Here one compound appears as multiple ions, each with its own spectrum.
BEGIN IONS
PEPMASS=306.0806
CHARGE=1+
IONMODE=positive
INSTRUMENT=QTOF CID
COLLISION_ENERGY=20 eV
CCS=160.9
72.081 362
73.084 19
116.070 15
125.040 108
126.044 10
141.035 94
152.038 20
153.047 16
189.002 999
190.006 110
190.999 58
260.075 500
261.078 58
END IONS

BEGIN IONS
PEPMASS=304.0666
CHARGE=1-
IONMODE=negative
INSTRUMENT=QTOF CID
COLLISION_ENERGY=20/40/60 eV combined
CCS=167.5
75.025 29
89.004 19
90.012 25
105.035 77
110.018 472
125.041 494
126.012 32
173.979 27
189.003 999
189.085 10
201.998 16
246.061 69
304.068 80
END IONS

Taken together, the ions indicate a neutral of 305.0733 from 306.0806 as [M+H]+; 305.0739 from 304.0666 as [M-H]-.
- Chemical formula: C12H16FNO5S
- Assign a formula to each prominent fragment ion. from the [M+H]+ precursor, 260.075 C11H15FNO3S+, 189.002 C7H6FO3S+, 125.040 C7H6FO+, 72.081 C4H10N+
- Annotation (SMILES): OC(=O)CN(CCC)S(=O)(=O)c1ccc(OC)c(F)c1
